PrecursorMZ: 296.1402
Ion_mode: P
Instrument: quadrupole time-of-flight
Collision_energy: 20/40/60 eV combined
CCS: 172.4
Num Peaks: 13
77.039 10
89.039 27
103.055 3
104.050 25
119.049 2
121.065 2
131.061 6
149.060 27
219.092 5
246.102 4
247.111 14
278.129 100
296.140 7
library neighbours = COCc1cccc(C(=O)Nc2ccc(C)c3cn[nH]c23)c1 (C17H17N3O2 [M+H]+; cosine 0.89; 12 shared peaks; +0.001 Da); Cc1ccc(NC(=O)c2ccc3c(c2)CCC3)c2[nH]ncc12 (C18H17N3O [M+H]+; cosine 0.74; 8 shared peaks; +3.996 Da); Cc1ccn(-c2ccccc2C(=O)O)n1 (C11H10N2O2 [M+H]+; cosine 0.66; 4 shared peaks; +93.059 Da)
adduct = [M+H]+
candidate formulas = C17H17N3O2 (+2.9 ppm), C9H18F5N3O2 (+3.4 ppm), C9H22ClN7S (-5.7 ppm), C12H17F4N3O (+7.3 ppm); 22 CHNOPSFCl formulas within 10 ppm
formula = C17H17N3O2
diagnostic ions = 77.039 = phenyl
smiles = COCc1ccc(C(=O)Nc2ccc(C)c3cn[nH]c23)cc1
